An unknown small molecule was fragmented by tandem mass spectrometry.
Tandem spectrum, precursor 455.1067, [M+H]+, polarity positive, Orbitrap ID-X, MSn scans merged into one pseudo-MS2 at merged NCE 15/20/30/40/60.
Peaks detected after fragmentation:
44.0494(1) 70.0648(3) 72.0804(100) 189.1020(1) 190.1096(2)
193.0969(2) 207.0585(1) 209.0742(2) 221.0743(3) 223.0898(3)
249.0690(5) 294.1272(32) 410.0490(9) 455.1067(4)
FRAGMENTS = 410.0490 C18H18Cl2N3O2S+, 294.1272 C14H20N3O2S+, 249.0690 C12H13N2O2S+, 221.0743 C11H13N2OS+, 72.0804 C4H10N+
NEUTRAL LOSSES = C2H7N (dimethylamine or ethylamine) to 410.0490
FORMULA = C20H24Cl2N4O2S
RDBE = 10
SMILES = c1(=O)nc(SCC(=O)Nc2ccc(Cl)c(Cl)c2)c2c(n1CCN(C)C)CCCC2
